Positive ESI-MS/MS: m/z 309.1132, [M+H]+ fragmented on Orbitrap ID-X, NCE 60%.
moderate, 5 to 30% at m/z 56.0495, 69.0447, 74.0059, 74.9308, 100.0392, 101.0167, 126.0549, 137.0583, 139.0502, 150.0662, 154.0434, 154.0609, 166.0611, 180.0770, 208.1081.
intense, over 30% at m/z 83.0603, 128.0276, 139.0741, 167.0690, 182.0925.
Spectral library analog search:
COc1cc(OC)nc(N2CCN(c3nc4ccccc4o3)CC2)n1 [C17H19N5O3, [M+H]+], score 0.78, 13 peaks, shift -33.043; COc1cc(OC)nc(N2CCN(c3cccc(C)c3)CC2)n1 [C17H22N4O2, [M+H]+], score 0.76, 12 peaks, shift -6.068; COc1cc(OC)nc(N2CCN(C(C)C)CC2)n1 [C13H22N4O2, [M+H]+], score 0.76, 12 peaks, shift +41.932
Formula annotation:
C12H16N6O2S
Composition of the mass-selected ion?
C12H17N6O2S+
Tentative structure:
COc1cc(OC)nc(N2CCN(c3cnsn3)CC2)n1
Give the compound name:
4,6-dimethoxy-2-[4-(1,2,5-thiadiazol-3-yl)piperazin-1-yl]pyrimidine
